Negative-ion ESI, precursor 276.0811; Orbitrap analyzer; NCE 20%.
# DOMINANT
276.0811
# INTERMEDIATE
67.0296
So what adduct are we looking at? [M-H]-. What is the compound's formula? C13H15N3O2S. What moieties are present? sulfonamide, benzene ring, pyrazole. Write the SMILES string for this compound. O=S(=O)(NC1CCCc2ccccc21)c1cn[nH]c1.
